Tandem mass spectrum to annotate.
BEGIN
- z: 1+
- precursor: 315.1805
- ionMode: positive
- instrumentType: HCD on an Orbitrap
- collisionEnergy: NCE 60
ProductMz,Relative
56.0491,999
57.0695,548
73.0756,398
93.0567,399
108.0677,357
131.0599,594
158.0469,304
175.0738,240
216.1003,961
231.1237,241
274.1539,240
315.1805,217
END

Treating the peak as [M+H]+ leaves a neutral of 315.1805 - 1.0073 = 314.1732 Da.
5 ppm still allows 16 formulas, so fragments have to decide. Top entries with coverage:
C12H23ClN8 -0.6 ppm, 78%
C10H19FN10O +1.6 ppm, 73%
C17H22N4O2 -3.3 ppm, 82%
The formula C17H22N4O2 best accounts for the observed fragments, at -3.3 ppm and RDBE 9.
Main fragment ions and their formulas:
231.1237 C12H15N4O+, loss of C5H8O
216.1003 C11H12N4O+, loss of C6H11O
131.0599 C8H7N2+, loss of C9H16N2O2
108.0677 C6H8N2+, loss of C11H15N2O2
93.0567 C6H7N+, loss of C11H16N3O2
57.0695 C4H9+, loss of C13H14N4O2; butyl cation
56.0491 C3H6N+, loss of C14H17N3O2
Candidate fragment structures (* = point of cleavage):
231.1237 *Nc1ccc(Nc2cc(OC)nc(C)n2)cc1
108.0677 *Nc1ccc(N*)cc1
57.0695 *CC(C)C
Solution: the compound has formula C17H22N4O2 and SMILES COc1cc(Nc2ccc(NC(=O)CC(C)C)cc2)nc(C)n1.
